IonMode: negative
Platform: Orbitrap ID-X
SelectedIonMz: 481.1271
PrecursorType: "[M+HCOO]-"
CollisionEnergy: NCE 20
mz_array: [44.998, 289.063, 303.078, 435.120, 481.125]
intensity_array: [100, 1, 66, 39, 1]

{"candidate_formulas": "C22H25ClO7 (0.0 ppm), C10H23Cl2F5N8O (-0.7 ppm), C19H25ClF3N2O2P (-1.2 ppm), C14H29ClN2O9S (+1.5 ppm), C14H14F6N10 (-4.2 ppm); 130 CHNOPSFCl formulas within 5 ppm", "formula": "C22H25ClO7", "precursor_ion": "C23H26ClO9-", "class": "Diphenylmethanes", "smiles": "CCOc1ccc(Cc2cc(C34OCC(CO)(O3)C(O)C(O)C4O)ccc2Cl)cc1", "name": "Ertugliflozin"}
